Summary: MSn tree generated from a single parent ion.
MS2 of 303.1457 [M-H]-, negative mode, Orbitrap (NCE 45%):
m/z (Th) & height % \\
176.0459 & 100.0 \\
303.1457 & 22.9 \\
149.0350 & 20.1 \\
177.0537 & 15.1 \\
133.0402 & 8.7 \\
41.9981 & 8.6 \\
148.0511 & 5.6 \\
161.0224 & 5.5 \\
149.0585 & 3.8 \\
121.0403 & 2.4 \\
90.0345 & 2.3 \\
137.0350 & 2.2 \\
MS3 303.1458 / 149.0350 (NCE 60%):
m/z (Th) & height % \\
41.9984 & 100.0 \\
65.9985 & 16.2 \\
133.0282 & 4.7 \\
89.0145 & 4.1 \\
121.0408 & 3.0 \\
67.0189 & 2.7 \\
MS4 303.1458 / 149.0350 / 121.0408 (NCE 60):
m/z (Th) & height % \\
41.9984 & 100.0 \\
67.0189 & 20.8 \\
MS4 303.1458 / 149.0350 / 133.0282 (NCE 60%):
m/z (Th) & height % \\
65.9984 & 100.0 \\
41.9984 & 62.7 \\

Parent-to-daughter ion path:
C15H19N4O3-, minus C8H14N2O gives C7H5N2O2-, minus CO gives C6H5N2O-
Predicted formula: C15H20N4O3
Molecular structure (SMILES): CC1CCN(C(=O)C(=O)N2CCc3c(nc[nH]c3=O)C2)CC1
